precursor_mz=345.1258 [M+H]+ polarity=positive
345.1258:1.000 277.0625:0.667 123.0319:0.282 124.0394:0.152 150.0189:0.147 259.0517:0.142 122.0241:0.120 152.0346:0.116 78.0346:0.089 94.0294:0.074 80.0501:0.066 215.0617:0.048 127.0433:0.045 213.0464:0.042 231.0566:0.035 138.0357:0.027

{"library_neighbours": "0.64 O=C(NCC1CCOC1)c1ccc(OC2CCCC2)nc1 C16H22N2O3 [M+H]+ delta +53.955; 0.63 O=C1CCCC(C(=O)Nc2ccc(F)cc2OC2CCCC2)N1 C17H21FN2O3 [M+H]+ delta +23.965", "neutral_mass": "344.1172", "candidate_formulas": "C11H23ClFN4O3P (+1.4 ppm), C18H17FN2O4 (+3.7 ppm), C14H26Cl2O5 (+8.1 ppm); 81 CHNOPSFCl formulas within 10 ppm", "formula": "C18H17FN2O4", "precursor_ion": "C18H18FN2O4+", "fragments": "277.0625 C13H10FN2O4+; 124.0394 C6H6NO2+; 123.0319 C6H5NO2+", "name": "5-{[2-(cyclopentyloxy)-4-fluorophenyl]carbamoyl}pyridine-3-carboxylic acid", "smiles": "O=C(O)c1cncc(C(=O)Nc2ccc(F)cc2OC2CCCC2)c1", "instrument": "Bruker timsTOF Pro 2", "collision_energy": "stepped 20/40/60 eV"}
